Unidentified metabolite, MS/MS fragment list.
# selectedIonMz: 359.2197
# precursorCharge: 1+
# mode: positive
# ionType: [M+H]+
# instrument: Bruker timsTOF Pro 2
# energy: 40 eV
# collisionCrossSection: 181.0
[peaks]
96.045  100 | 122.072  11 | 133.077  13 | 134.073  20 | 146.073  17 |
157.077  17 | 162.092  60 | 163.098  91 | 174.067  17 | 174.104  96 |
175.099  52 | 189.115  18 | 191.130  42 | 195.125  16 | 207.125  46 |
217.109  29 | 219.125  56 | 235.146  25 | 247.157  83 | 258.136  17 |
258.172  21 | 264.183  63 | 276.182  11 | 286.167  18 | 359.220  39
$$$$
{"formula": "C18H26N6O2", "groups": "amide, secondary amine, aniline nitrogen, pyrrolidine, pyrimidine", "smiles": "Cc1cc(CNC2CCN(c3nc(C(=O)N(C)C)nc(C)c3C)C2)on1"}
